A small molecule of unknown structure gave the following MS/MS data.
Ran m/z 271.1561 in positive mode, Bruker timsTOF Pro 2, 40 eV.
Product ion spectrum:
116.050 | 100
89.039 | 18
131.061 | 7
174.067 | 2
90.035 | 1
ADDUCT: [M+H]+
NEUTRAL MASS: 270.1481
FORMULA: C15H18N4O
SMILES: CC(C)(C)Cc1nnc(NCc2cccc(C#N)c2)o1
